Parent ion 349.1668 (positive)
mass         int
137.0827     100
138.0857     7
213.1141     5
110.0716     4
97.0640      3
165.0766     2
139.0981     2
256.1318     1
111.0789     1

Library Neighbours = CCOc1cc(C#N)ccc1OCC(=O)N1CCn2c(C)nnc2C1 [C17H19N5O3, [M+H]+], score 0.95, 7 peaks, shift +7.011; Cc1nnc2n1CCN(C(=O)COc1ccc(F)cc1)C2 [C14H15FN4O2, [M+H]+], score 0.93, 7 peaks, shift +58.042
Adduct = [M+H]+
Neutral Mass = 348.1586
Formula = C20H20N4O2
Precursor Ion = C20H21N4O2+
Fragments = 213.1141 C12H13N4+, 137.0827 C6H9N4+, 110.0716 C5H8N3+
Rdbe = 13
Smiles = Cc1nnc2n1CCN(C(=O)C(Oc1ccccc1)c1ccccc1)C2
Name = 1-{3-methyl-5H,6H,7H,8H-[1,2,4]triazolo[4,3-a]pyrazin-7-yl}-2-phenoxy-2-phenylethan-1-one
Instrument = Bruker timsTOF Pro 2
Collision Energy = 40 eV
Ccs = 178.0
